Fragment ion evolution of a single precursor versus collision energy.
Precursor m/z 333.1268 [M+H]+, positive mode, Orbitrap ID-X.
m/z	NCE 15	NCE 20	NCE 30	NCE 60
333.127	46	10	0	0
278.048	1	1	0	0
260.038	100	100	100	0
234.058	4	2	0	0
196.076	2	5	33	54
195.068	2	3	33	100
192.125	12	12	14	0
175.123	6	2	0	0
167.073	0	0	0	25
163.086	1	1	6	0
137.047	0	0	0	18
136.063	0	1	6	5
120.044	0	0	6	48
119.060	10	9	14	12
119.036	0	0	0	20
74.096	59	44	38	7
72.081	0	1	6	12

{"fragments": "260.038 C13H10NO3S+, 192.125 C11H16N2O+, 120.044 C7H6NO+, 119.060 C7H7N2+, 119.036 C7H5NO+, 74.096 C4H12N+, 72.081 C4H10N+", "formula": "C17H20N2O3S", "smiles": "CCC(C)NC(=O)c1ccccc1NS(=O)(=O)c1ccccc1"}
